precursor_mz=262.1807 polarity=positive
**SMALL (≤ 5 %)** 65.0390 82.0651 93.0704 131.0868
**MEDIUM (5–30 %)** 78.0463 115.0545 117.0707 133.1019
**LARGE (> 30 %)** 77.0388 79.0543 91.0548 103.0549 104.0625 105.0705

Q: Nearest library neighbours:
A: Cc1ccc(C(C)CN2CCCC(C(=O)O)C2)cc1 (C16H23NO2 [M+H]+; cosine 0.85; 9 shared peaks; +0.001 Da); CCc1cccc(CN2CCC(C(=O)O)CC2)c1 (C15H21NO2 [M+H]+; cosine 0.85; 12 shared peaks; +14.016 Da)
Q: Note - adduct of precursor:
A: [M+H]+
Q: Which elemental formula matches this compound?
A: C16H23NO2
Q: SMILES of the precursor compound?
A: CCCc1cccc(CN2CCC(C(=O)O)CC2)c1
Q: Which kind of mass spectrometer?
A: Bruker timsTOF Pro 2
Q: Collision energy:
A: 60 eV
Q: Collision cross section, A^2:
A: 165.4
